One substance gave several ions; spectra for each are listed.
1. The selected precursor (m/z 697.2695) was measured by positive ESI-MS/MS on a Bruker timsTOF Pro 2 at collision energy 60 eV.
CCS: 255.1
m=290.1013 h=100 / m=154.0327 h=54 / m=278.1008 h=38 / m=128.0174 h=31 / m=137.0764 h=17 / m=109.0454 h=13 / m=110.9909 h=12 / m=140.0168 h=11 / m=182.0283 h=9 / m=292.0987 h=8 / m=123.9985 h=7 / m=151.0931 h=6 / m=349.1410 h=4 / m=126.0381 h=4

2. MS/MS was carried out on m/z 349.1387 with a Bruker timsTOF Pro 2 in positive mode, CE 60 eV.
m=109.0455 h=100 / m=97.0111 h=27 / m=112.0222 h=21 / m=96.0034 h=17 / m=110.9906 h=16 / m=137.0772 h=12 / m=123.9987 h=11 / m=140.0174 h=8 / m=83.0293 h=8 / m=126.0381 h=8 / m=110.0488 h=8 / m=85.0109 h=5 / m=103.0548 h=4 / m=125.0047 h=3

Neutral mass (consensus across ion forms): 348.1311 from 697.2695 as [2M+H]+, 348.1314 from 349.1387 as [M+H]+
Formula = C18H21FN2O2S
Fragments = from the [M+H]+ precursor, 137.0772 C9H10F+; 109.0455 C7H6F+; 97.0111 C5H5S+; 85.0109 C4H5S+
Smiles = CC(=O)NCc1ccc(C(=O)NCC(C)(C)c2ccc(F)cc2)s1
